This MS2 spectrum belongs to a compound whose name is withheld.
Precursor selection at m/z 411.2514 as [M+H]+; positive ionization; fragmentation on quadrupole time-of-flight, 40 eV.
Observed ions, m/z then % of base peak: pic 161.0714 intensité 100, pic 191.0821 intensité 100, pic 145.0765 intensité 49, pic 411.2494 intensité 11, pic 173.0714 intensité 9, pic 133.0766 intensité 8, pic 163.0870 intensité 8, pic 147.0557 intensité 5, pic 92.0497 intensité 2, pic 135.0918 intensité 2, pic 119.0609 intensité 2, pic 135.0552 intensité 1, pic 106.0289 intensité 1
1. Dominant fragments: 191.0821 C10H11N2O2+, 161.0714 C9H9N2O+, 145.0765 C9H9N2+
2. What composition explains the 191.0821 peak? C10H11N2O2+
3. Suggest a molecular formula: C22H30N6O2
4. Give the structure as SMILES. Cc1cc(N2CCN(C(=O)c3cccnc3N3CCOCC3)CC2)nc(C(C)C)n1
